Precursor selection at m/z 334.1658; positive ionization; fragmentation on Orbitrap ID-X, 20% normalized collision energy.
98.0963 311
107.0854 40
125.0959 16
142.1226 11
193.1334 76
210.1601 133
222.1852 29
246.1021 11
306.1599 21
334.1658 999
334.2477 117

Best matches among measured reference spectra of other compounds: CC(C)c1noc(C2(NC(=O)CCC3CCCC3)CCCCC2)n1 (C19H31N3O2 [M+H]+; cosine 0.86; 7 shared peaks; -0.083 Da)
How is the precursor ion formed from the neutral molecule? [M+H]+
Which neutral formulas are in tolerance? C13H26F3NO3S (-0.1 ppm), C19H19N5O (-1.3 ppm), C11H21ClFN9 (-2.2 ppm); 17 CHNOPSFCl formulas within 5 ppm
What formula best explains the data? C19H19N5O
